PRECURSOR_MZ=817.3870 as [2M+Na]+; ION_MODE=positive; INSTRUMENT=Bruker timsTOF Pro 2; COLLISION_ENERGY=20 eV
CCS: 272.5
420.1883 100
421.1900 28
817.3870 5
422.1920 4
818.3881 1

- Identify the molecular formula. C20H26F3N3O2
- How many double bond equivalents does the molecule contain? 8
